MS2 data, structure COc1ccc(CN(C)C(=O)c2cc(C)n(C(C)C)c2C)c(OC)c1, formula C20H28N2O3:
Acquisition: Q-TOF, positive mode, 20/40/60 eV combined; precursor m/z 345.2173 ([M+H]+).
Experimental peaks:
+++ [> 30 %]: m/z 121.0653 / 151.0760 / 164.1076
++ [5–30 %]: m/z 77.0386 / 91.0547 / 122.0611
+ [≤ 5 %]: m/z 78.0460 / 106.0417 / 345.2170
Collision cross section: 187.8
